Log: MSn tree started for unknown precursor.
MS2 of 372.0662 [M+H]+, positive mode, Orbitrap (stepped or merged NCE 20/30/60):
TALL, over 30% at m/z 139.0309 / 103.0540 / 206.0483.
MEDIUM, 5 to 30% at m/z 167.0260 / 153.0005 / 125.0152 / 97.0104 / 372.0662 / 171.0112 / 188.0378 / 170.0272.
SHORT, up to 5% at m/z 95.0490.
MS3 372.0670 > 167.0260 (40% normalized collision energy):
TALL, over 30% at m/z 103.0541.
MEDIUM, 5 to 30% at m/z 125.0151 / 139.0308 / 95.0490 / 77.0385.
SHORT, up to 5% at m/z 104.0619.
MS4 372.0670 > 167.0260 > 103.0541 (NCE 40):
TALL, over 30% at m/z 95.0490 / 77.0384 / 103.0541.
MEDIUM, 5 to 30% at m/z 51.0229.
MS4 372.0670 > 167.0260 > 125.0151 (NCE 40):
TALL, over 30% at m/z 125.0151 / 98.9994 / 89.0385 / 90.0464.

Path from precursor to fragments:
C16H19ClNO5S+ -(C7H11NO4S)-> C9H8ClO+ -(CHClO)-> C8H7+
C16H19ClNO5S+ -(C7H11NO4S)-> C9H8ClO+ -(C2H2O)-> C7H6Cl+
- what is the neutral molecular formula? C16H18ClNO5S
- Deduced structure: O=C(O)C1CCS(=O)(=O)C12CN(C(=O)CCc1ccccc1Cl)C2
